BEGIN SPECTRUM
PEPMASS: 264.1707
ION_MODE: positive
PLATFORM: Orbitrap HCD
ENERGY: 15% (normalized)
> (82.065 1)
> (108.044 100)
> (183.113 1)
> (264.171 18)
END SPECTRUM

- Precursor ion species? [M+H]+
- Computed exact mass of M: 263.1634
- Formulas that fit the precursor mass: C14H21N3O2 (+0.2 ppm), C7H21N9S (-2.4 ppm), C9H22ClN7 (+3.4 ppm), C11H22FN3O3 (-4.2 ppm)
- Formula: C14H21N3O2
- Major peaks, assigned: 108.044 C6H6NO+
- Annotated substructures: amide, piperidine
- Structure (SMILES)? CC(=O)N1CCC(CNC(=O)c2ccn(C)c2)CC1
